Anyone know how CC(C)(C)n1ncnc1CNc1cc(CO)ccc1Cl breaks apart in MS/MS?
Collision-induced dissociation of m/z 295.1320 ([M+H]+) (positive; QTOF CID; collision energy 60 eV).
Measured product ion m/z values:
mz,intensity
77.0397,16
89.0394,10
94.0659,11
104.0503,19
117.0581,7
125.0157,7
128.0269,7
130.0531,10
131.0612,100
140.0272,15
144.0685,10
157.0640,10
158.0720,35
170.0377,27
184.0756,46
185.0826,39
